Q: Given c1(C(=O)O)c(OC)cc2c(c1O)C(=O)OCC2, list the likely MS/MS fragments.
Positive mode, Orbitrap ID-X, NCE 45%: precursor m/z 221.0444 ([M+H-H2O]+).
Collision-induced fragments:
89.0386 / 130 C7H5+, 160.0159 / 438 C9H4O3+, 175.0396 / 857 C10H7O3+, 178.0267 / 887 C9H6O4+, 196.0372 / 197 C9H8O5+, 203.0345 / 886 C11H7O4+, 206.0217 / 371 C10H6O5+, 221.0453 / 999 C11H9O5+
